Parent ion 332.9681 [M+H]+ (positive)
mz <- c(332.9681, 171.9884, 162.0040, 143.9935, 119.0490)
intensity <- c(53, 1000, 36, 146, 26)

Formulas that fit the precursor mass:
C12H10Cl2N2OS2 (-1.0 ppm), C9H8Cl2F2N2O3S (+2.3 ppm), C12H2Cl2N6O2 (-2.4 ppm), C12H6F2O5S2 (-5.0 ppm); 46 CHNOPSFCl formulas within 5 ppm
Give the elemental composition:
C12H10Cl2N2OS2
Total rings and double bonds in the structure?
8
In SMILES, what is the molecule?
c1ccc(Cl)c(NC(=O)CSc2nc(C)cs2)c1Cl
MS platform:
Orbitrap ID-X
CE:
NCE 20%
